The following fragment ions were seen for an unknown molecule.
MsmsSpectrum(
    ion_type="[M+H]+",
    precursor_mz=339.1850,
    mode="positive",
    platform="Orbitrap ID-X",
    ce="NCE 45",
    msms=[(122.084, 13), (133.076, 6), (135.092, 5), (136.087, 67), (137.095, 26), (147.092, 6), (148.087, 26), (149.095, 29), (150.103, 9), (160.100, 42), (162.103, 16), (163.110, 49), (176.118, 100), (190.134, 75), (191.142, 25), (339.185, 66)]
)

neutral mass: 338.1776
precursor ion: C16H27N4O2S+
fragments: 190.134 C11H16N3+, 176.118 C10H14N3+, 136.087 C7H10N3+
formula: C16H26N4O2S
rdbe: 6
groups: aniline nitrogen; sulfonamide; piperidine; pyrimidine
smiles: Cc1ncnc(N2CCC(S(=O)(=O)N3CCCCC3)CC2)c1C
